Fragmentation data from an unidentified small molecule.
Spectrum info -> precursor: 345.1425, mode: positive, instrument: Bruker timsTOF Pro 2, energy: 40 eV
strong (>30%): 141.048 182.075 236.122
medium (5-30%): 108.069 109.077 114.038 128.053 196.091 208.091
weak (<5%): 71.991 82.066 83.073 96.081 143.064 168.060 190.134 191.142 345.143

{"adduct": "[M+H]+", "formula": "C14H24N4O2S2", "smiles": "CN(C)S(=O)(=O)C1CCCN(c2nc(C3CCCC3)ns2)C1"}
